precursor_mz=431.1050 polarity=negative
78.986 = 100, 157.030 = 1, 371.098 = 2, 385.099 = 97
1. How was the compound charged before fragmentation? [M+HCOO]-
2. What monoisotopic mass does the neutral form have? 386.1067
3. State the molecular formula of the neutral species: C17H23ClN2O4S
4. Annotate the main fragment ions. 385.099 C17H22ClN2O4S-, 78.986 CH3O2S-
5. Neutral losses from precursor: CH2O2 (formic acid from the adduct) to 385.099
6. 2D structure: CS(=O)(=O)CC1CCCCN1C(=O)NCc1cc(Cl)cc2c1OCC2
7. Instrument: Bruker timsTOF Pro 2
8. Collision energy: stepped 20/40/60 eV
9. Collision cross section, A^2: 196.4
